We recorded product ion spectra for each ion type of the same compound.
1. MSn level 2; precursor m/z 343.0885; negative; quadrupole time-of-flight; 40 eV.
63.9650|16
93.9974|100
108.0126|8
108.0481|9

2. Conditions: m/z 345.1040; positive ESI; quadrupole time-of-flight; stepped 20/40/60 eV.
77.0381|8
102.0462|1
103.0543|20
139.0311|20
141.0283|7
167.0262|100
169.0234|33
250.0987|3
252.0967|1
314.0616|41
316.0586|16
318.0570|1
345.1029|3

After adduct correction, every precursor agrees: 344.0958 from 343.0885 as [M-H]-; 344.0967 from 345.1040 as [M+H]+.
1. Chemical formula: C15H21ClN2O3S
2. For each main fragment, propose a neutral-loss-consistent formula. from the [M-H]- precursor, 108.0481 C3H10NOS-; 108.0126 C2H6NO2S-; 93.9974 CH4NO2S-
3. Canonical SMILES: CNS(=O)(=O)CC1CCCN1C(=O)c1cc(C)c(C)cc1Cl
